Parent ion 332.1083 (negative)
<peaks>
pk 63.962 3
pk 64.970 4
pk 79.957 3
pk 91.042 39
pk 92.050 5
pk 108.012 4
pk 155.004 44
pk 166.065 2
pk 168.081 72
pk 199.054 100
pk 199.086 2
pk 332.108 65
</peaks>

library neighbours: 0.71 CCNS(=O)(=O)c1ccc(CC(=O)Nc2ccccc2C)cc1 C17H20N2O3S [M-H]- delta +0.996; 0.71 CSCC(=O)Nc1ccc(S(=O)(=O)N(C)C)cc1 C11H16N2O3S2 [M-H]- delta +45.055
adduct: [M-H]-
candidate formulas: C8H21ClFN7O2S (+1.7 ppm), C16H19N3O3S (+2.6 ppm), C11H26Cl2N3O2P (+4.8 ppm); 33 CHNOPSFCl formulas within 5 ppm
formula: C16H19N3O3S
smiles: CN(C)S(=O)(=O)N(CC(=O)Nc1ccccc1)c1ccccc1
instrument: Orbitrap ID-X
collision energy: NCE 20/30/60 merged
